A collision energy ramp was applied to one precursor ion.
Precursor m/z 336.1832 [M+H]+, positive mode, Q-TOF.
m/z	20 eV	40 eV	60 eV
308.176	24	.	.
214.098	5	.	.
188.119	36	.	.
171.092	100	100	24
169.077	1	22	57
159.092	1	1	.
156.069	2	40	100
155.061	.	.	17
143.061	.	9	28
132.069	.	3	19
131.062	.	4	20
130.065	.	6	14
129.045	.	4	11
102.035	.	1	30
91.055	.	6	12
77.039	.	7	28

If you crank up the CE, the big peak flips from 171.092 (C11H11N2+) to 156.069 (C10H8N2+).
{"fragments": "308.176 C19H22N3O+, 188.119 C11H14N3+, 171.092 C11H11N2+, 169.077 C11H9N2+, 156.069 C10H8N2+, 155.061 C10H7N2+, 143.061 C9H7N2+, 132.069 C8H8N2+", "formula": "C19H21N5O", "smiles": "C#CCCC1(CCC(=O)NCc2nc3ccccc3n2C2CC2)N=N1"}
